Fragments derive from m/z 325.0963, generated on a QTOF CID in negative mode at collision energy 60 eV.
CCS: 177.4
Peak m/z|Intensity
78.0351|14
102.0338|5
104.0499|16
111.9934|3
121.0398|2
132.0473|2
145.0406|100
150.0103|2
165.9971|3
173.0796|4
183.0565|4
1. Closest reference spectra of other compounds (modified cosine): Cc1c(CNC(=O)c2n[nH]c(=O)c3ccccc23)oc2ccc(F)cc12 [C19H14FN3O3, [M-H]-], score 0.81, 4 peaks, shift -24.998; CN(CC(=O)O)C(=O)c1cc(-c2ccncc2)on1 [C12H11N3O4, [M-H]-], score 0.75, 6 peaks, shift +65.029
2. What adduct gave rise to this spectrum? [M-H]-
3. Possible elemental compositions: C15H19ClN2O4 (+0.7 ppm), C8H19ClN8O2S (-1.4 ppm), C16H15ClN6 (-3.4 ppm), C14H16F2N4OS (+7.0 ppm); 63 CHNOPSFCl formulas within 10 ppm
4. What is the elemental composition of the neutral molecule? C15H19ClN2O4
5. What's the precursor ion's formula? C15H18ClN2O4-
6. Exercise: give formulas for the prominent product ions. 145.0406 C8H5N2O-, 78.0351 C5H4N-
7. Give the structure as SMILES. CCOC1CC(NC(=O)c2ccncc2Cl)(C(=O)O)C1(C)C
